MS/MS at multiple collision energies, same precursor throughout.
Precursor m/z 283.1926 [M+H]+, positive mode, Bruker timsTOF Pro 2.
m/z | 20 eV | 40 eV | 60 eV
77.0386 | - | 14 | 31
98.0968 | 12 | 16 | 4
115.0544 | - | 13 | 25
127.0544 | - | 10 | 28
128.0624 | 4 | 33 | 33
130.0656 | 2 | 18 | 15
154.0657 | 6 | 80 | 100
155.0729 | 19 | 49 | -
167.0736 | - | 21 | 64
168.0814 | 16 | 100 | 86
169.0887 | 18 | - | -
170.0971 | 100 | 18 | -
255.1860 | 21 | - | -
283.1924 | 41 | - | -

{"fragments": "98.0968 C6H12N+; 77.0386 C6H5+", "formula": "C17H22N4", "smiles": "n1nn(-c2ccccc2)c(C2CC2)c1CN1CCCC1C", "name": "5-cyclopropyl-4-[(2-methylpyrrolidin-1-yl)methyl]-1-phenyl-1H-1,2,3-triazole"}
